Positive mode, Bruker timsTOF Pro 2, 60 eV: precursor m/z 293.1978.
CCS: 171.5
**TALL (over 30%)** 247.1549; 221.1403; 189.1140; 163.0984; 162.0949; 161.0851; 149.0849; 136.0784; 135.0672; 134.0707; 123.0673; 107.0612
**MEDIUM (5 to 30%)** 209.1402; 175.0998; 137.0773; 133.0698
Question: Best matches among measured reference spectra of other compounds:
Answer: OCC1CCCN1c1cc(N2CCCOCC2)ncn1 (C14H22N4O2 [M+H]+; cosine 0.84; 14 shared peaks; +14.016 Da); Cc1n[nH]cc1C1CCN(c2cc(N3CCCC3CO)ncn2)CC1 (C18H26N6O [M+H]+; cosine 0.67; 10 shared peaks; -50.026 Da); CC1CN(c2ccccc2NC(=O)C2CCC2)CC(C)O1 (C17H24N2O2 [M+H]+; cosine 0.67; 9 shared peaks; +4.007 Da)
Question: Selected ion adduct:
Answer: [M+H]+
Question: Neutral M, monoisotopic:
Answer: 292.1899
Question: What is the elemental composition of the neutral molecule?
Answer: C15H24N4O2
Question: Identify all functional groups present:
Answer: alcohol; pyrrolidine; pyrimidine
Question: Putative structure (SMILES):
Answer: CC1CN(c2cc(N3CCCC3CO)ncn2)CCCO1
